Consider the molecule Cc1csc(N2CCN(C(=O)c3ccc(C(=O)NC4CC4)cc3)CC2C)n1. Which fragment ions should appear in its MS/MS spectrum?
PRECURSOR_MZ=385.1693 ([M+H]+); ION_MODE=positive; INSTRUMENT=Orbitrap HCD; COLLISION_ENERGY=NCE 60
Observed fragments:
56.0493 ... 13 "C3H6N+"
104.0254 ... 63
105.0696 ... 8
115.0540 ... 30
117.0570 ... 12 "C8H7N+"
132.0203 ... 30
132.0805 ... 14 "C9H10N+"
133.0646 ... 23
136.0153 ... 12
145.0520 ... 15 "C9H7NO+"
160.0754 ... 100 "C10H10NO+"
188.0705 ... 54 "C11H10NO2+"
